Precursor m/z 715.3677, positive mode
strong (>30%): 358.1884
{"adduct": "[2M+H]+", "formula": "C18H23N5O3", "instrument": "Bruker timsTOF Pro 2", "collision_energy": "20 eV", "ccs": "246.6"}
